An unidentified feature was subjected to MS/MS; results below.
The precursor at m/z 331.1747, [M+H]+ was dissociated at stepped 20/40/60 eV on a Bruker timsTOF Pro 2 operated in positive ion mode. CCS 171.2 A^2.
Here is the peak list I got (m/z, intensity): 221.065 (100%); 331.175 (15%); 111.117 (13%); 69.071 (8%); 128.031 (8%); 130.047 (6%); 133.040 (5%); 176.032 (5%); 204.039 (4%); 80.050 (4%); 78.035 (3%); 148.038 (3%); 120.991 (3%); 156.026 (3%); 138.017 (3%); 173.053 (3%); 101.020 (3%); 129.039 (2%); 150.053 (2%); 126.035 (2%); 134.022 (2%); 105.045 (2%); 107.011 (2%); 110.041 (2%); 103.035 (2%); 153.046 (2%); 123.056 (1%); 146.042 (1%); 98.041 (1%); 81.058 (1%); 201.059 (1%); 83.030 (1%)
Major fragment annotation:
221.065 C7H8F3N4O+, 204.039 C7H5F3N3O+, 111.117 C8H15+, 69.071 C5H9+
Which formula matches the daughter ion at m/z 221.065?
C7H8F3N4O+
Which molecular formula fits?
C15H21F3N4O
Molecular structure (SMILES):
CC1(C)CCCCC1NC(=O)c1nnn(C2CC2)c1C(F)(F)F
